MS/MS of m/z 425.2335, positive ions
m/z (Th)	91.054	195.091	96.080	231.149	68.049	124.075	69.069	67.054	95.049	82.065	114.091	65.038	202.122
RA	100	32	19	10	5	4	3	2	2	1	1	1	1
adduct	[M+H]+
candidate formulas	C27H28N4O (-0.2 ppm), C17H26F2N10O (+0.7 ppm), C19H32N6O3S (+1.3 ppm), C16H33FN6O4S (-1.4 ppm), C21H38F2O2S2 (-4.5 ppm); 45 CHNOPSFCl formulas within 5 ppm
formula	C27H28N4O
diagnostic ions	91.054 = benzyl/tropylium
smiles	O=C(NCc1ccccc1)C(C1CCNCC1)n1c(-c2ccccc2)nc2ccccc21
instrument	Orbitrap ID-X
collision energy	NCE 60%
